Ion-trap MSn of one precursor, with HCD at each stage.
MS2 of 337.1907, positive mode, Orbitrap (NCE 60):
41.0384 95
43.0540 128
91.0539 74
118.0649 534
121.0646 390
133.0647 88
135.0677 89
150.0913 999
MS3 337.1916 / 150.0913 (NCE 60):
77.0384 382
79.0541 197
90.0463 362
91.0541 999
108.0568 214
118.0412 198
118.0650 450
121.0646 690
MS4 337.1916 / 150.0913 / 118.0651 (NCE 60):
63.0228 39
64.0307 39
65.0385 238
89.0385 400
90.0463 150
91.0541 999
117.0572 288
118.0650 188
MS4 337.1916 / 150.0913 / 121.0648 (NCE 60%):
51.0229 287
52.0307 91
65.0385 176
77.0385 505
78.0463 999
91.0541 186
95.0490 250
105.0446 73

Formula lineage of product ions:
C21H25N2O2+, minus C12H13NO gives C9H12NO+, minus CH4O gives C8H8N+
C21H25N2O2+, minus C12H13NO gives C9H12NO+, minus CH3N gives C8H9O+
ADDUCT	[M+H]+
FORMULA	C21H24N2O2
SMILES	COc1ccc(C(CNC(=O)C(C)C)c2c[nH]c3ccccc23)cc1
NAME	N-[2-(1H-indol-3-yl)-2-(4-methoxyphenyl)ethyl]-2-methylpropanamide
